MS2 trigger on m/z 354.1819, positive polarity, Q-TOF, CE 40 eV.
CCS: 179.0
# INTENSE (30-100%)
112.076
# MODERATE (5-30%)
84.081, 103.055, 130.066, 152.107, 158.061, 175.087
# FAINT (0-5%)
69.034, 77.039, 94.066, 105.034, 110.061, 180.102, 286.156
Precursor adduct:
[M+H]+
What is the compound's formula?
C20H23N3O3
Any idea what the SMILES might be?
O=C(NCc1coc(-c2ccccc2)n1)C1CCN(C(=O)C2CC2)CC1
Q: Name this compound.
1-cyclopropanecarbonyl-N-[(2-phenyl-1,3-oxazol-4-yl)methyl]piperidine-4-carboxamide
